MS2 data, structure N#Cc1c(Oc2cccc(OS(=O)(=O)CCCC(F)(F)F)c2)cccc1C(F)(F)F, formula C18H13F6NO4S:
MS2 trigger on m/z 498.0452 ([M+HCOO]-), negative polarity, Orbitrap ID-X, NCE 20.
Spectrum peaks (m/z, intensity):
452.037	52
278.042	963
190.999	999	C4H6F3O3S-
172.989	20	C4H4F3O2S-
